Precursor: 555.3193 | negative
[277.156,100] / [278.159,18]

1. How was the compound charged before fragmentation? [2M-H]-
2. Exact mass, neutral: 278.1630
3. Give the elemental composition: C15H22N2O3
4. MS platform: Bruker timsTOF Pro 2
5. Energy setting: 20 eV
6. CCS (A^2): 239.0
